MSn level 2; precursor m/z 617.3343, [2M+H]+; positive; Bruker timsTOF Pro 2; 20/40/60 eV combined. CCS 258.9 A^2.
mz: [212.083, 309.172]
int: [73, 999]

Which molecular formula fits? C18H20N4O. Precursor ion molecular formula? C36H41N8O2+. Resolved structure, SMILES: O=C(c1ccc(-c2nc(C3CC3)n[nH]2)cc1)N1CC2CCC1C2.
